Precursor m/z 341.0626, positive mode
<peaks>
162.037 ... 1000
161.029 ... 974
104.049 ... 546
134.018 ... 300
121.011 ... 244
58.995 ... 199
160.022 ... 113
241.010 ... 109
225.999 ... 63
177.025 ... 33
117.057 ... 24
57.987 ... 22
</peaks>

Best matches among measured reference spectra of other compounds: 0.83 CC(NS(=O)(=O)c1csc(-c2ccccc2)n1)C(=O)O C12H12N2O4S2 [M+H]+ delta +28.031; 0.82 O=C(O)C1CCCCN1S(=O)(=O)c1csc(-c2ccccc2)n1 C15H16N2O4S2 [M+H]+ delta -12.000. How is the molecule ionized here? [M+H]+. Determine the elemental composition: C14H16N2O4S2. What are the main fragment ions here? 162.037 C9H8NS+, 161.029 C9H7NS+, 160.022 C9H6NS+. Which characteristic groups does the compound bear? carboxylic acid, sulfonamide, benzene ring, thiazole. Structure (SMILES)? c1(-c2ncc(S(=O)(=O)NC(C(=O)O)C(C)C)s2)ccccc1. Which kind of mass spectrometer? Orbitrap ID-X. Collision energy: 60% (normalized).
